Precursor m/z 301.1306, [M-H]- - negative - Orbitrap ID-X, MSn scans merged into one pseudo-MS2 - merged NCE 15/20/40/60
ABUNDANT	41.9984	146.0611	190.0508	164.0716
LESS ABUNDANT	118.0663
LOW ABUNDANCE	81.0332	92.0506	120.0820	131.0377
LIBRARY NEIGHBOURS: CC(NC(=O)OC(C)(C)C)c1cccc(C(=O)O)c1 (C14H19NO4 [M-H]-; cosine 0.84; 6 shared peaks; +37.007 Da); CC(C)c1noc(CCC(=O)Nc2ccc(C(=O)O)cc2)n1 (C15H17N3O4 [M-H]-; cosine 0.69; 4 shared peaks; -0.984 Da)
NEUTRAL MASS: 302.1379
FORMULA: C15H18N4O3
GROUPS: carboxylic acid; urea; benzene ring; pyrazole
SMILES: CCn1ccc(NC(=O)Nc2cccc(CCC(=O)O)c2)n1
